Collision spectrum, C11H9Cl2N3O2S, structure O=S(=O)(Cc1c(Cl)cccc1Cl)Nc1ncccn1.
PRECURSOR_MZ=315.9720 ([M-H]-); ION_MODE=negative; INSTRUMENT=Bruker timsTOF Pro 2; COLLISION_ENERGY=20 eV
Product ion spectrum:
(92.0246, 21) [C4H2N3-]; (93.0323, 54); (94.0404, 2) [C4H4N3-]; (156.9956, 81); (232.0268, 3); (315.9726, 100) [C11H8Cl2N3O2S-]
Collision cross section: 228.0
